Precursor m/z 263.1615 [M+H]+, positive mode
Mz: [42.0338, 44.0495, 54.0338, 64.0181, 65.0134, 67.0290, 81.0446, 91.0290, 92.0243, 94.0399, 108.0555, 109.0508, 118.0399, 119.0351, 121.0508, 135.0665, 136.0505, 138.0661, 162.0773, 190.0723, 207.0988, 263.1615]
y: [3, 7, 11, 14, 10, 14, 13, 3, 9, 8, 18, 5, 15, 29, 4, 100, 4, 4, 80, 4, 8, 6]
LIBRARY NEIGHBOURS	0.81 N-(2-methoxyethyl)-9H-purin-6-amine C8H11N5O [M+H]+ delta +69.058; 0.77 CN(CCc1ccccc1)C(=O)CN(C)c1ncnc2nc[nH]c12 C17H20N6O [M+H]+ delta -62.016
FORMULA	C12H18N6O
SMILES	CC(Nc1ncnc2nc[nH]c12)C(=O)NC(C)(C)C
NAME	N-tert-butyl-2-[(7H-purin-6-yl)amino]propanamide
INSTRUMENT	Orbitrap ID-X, MSn scans merged into one pseudo-MS2
COLLISION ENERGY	stepped or merged NCE 20/30/40/60
